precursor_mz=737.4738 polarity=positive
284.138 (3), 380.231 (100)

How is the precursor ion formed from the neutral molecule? [2M+Na]+. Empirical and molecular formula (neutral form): C21H31N3O2. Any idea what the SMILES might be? C#CCCCC(=O)N1CCCC(Cc2nc(C3CCCCCC3)no2)C1. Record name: 1-{3-[(3-cycloheptyl-1,2,4-oxadiazol-5-yl)methyl]piperidin-1-yl}hex-5-yn-1-one. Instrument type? Bruker timsTOF Pro 2. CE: 40 eV. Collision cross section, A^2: 270.0.
